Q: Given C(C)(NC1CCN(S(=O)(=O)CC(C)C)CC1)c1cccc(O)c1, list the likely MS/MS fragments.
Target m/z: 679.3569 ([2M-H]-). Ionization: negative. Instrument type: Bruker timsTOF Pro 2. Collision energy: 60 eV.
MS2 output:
#1 (121.0317 4) <C4H9O2S->
#2 (126.0579 2)
#3 (203.1216 6) <C9H19N2OS->
#4 (219.1517 11) <C13H19N2O->
#5 (339.1737 100) <C17H27N2O3S->
CCS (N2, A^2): 253.0
